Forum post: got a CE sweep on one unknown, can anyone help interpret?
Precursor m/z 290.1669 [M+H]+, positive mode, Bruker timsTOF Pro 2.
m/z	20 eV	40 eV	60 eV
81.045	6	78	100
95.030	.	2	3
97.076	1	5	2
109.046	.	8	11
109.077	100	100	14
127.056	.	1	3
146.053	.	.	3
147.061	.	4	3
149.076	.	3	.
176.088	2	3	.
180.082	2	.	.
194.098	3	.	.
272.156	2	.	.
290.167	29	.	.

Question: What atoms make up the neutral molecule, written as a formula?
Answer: C16H20FN3O
Question: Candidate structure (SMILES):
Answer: CCn1nccc1CN1CC(O)CC1c1ccc(F)cc1
Question: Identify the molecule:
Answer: 1-[(1-ethyl-1H-pyrazol-5-yl)methyl]-5-(4-fluorophenyl)pyrrolidin-3-ol
